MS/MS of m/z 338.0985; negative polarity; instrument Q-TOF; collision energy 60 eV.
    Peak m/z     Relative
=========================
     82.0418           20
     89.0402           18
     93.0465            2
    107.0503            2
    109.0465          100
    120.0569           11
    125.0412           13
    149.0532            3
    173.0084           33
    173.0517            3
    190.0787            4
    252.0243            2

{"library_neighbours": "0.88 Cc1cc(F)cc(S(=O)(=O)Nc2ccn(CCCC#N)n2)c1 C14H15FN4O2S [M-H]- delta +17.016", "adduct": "[M-H]-", "neutral_mass": "339.1053", "candidate_formulas": "C15H18FN3O3S (+1.4 ppm), C14H17N3O7 (-2.6 ppm), C11H17N9S2 (+2.8 ppm), C15H18F5NS (-6.6 ppm); 74 CHNOPSFCl formulas within 10 ppm", "formula": "C15H18FN3O3S", "fragments": "173.0084 C7H6FO2S-; 120.0569 C6H6N3-; 109.0465 C7H6F-; 89.0402 C7H5-", "smiles": "Cc1cc(F)cc(S(=O)(=O)Nc2ccnn2C2CCOCC2)c1"}
